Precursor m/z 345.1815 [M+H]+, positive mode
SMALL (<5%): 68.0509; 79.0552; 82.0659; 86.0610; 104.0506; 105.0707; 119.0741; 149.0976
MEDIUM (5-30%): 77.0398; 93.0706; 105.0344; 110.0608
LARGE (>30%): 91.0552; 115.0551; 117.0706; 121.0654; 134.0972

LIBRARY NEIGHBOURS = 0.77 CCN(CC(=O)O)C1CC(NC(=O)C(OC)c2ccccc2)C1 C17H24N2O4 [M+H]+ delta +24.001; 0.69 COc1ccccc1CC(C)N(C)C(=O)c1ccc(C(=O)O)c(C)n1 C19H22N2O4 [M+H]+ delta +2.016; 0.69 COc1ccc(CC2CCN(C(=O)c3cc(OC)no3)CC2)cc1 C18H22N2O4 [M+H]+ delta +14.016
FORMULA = C19H24N2O4
FRAGMENTS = 134.0972 C9H12N+, 121.0654 C8H9O+, 117.0706 C9H9+
SMILES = CCC(NC(=O)CCc1c(C)noc1C)(C(=O)OC)c1ccccc1
INSTRUMENT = Bruker timsTOF Pro 2
COLLISION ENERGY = 60 eV
CCS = 177.5
